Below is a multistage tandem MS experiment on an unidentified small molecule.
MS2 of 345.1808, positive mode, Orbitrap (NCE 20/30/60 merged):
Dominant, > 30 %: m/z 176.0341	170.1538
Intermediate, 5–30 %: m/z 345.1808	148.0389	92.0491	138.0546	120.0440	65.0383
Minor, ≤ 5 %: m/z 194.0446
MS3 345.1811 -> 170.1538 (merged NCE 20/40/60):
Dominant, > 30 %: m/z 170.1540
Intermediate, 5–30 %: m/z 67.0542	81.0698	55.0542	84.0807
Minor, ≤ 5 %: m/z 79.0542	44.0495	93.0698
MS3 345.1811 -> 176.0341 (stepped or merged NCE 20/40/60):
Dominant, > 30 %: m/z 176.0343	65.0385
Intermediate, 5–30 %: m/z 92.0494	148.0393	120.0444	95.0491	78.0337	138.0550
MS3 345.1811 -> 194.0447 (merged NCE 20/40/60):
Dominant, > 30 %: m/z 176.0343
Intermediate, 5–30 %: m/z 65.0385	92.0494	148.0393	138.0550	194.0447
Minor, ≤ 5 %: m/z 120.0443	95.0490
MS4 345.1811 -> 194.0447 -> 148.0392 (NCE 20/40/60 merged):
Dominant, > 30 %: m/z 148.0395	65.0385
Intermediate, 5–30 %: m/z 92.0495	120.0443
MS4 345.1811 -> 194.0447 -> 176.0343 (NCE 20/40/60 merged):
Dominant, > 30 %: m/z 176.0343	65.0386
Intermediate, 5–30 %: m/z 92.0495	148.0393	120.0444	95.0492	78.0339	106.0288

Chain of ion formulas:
C19H25N2O4+ -(C9H5NO3)-> C10H20NO+
C19H25N2O4+ -(C10H19NO)-> C9H6NO3+
1. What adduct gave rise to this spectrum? [M+H]+
2. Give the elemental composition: C19H24N2O4
3. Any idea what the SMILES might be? O=C1COc2cccc(C(=O)N3CCCC(C4CCOCC4)C3)c2N1
